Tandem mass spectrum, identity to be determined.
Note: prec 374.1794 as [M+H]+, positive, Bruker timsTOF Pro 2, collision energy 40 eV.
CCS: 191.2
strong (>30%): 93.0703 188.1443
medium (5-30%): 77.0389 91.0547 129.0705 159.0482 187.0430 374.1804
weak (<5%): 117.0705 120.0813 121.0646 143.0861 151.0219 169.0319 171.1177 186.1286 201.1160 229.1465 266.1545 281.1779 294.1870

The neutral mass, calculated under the [M+H]+ assumption, is 374.1794 - 1.0073 = 373.1721 Da.
Filtering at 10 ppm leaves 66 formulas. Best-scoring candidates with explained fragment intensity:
C16H22F3N5O2 -1.2 ppm, 100%
C19H21F2N5O +1.9 ppm, 100%
C21H27NO3S +2.6 ppm, 100%
C19H24FN5S -4.1 ppm, 100%
Coverage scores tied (C21H27NO3S, C16H22F3N5O2); formula set to C21H27NO3S (+2.6 ppm, RDBE 9).
The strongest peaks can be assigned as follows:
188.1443 C13H18N+, loss of C8H10O3S
187.0430 C8H11O3S+, loss of C13H17N
159.0482 C7H11O2S+, loss of C14H17NO
129.0705 C10H9+, loss of C11H19NO3S
93.0703 C7H9+, loss of C14H19NO3S
91.0547 C7H7+, loss of C14H21NO3S; benzyl/tropylium
77.0389 C6H5+, loss of C15H23NO3S; phenyl
Cleaved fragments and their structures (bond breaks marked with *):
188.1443 *N1CC(c2ccccc2)C2(CCC2)C1
187.0430 *C(=O)C1CC12CCS(=O)(=O)CC2
159.0482 *C1CC12CCS(=O)(=O)CC2
93.0703 *C(*)c1ccccc1
We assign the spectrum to 1-{8-phenyl-6-azaspiro[3.4]octane-6-carbonyl}-6lambda6-thiaspiro[2.5]octane-6,6-dione, formula C21H27NO3S, SMILES O=C(C1CC12CCS(=O)(=O)CC2)N1CC(c2ccccc2)C2(CCC2)C1.
